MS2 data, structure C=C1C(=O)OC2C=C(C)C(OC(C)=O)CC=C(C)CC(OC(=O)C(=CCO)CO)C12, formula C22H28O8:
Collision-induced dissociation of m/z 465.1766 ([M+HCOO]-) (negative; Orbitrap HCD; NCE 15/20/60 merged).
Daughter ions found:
401.1588 ... 9
389.1587 ... 6
131.0346 ... 72
113.0242 ... 23
83.0135 ... 6
69.0343 ... 8
59.0135 ... 10
44.9978 ... 100
